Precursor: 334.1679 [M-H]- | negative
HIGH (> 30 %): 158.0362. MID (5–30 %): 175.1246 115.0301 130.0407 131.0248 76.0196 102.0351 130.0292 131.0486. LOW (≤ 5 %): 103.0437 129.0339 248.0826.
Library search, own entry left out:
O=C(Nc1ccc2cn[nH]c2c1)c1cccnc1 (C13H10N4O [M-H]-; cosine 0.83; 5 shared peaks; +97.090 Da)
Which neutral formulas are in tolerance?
C16H30FNOS2 (-0.3 ppm), C19H21N5O (+1.7 ppm), C18H25NO5 (+5.7 ppm), C15H27ClFN3O2 (-7.2 ppm), C10H24F3N5O4 (-8.5 ppm); 28 CHNOPSFCl formulas within 10 ppm
Formula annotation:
C19H21N5O
Inferred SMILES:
c1c(NC(=O)c2ccc(N3CCC(C)CC3)nc2)ccc2[nH]ncc12
Instrument:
Bruker timsTOF Pro 2
Collision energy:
60 eV
Collision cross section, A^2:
194.4
